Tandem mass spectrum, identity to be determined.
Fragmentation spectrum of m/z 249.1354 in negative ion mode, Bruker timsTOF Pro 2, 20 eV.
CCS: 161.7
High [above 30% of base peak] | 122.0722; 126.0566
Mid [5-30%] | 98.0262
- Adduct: [M-H]-
- Deduce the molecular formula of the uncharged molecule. C12H18N4O2
- Please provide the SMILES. CCc1ncc(NC(=O)NC2(CO)CCC2)cn1
